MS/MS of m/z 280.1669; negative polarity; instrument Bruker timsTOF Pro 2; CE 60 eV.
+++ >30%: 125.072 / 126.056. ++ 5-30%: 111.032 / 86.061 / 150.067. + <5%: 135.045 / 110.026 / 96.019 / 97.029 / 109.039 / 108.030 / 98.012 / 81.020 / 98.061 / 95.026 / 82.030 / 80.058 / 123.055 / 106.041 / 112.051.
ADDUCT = [M-H]-
CANDIDATE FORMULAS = C14H23N3O3 (+0.8 ppm), C12H25F2N3S (+1.6 ppm), C12H28NO4P (-5.0 ppm), C14H26ClF2N (+7.1 ppm); 11 CHNOPSFCl formulas within 10 ppm
FORMULA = C14H23N3O3
PRECURSOR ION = C14H22N3O3-
GROUPS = amide; alcohol
SMILES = CCC(C(=O)NCc1nc(C)no1)C1(O)CCCCC1
